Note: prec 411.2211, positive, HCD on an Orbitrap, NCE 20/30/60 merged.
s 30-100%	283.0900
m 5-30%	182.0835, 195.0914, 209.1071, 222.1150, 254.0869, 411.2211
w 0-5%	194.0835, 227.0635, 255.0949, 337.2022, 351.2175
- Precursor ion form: [M+H]+
- Which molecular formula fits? C23H30N4OS
- Any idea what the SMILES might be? CCCN1CCN(C(=O)c2ccc(-c3ccc(N4CCSCC4)nc3)cc2)CC1
- Identify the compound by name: 4-{5-[4-(4-PROPYLPIPERAZINE-1-CARBONYL)PHENYL]PYRIDIN-2-YL}THIOMORPHOLINE
